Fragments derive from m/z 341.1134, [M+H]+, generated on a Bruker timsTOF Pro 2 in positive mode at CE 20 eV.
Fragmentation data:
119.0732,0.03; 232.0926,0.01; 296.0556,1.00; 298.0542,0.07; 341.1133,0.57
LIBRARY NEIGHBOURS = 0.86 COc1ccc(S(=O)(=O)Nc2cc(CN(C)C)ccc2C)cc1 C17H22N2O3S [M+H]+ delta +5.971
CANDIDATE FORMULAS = C16H18F2N2O2S (+1.2 ppm), C8H15ClF2N10O (-7.5 ppm), C21H18ClFO (+9.1 ppm); 89 CHNOPSFCl formulas within 10 ppm
FORMULA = C16H18F2N2O2S
FRAGMENTS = 296.0556 C14H12F2NO2S+; 119.0732 C8H9N+
NEUTRAL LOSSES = C2H7N (dimethylamine or ethylamine) to 296.0556
SMILES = Cc1ccc(CN(C)C)cc1NS(=O)(=O)c1cccc(F)c1F
